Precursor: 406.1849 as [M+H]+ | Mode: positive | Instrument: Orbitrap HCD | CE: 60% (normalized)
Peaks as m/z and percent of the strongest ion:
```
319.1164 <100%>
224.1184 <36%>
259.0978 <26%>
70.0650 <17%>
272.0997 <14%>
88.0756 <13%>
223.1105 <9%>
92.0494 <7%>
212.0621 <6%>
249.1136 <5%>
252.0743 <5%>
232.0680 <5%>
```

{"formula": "C20H22F3N5O", "smiles": "Cc1cc(N2CCN(CCO)CC2)n2nc(C(F)(F)F)c(-c3ccccc3)c2n1"}
